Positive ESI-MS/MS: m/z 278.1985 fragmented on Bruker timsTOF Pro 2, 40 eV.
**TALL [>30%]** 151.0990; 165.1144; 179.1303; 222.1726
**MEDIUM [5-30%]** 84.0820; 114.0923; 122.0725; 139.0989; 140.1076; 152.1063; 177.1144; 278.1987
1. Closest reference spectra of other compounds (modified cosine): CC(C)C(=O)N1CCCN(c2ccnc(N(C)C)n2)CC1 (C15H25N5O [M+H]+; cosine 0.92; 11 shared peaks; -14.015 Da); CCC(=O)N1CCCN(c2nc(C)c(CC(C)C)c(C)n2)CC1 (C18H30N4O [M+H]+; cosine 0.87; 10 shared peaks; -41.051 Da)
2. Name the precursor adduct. [M+H]+
3. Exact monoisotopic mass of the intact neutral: 277.1903
4. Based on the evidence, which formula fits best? C14H23N5O
5. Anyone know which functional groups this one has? amide, pyrimidine
6. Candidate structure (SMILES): CCC(=O)N1CCCN(c2ccnc(N(C)C)n2)CC1
7. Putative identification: 1-{4-[2-(dimethylamino)pyrimidin-4-yl]-1,4-diazepan-1-yl}propan-1-one
